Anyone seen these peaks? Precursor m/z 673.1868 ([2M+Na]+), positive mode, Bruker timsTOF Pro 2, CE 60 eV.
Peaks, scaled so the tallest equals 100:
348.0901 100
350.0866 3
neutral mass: 325.0984
formula: C15H19NO5S
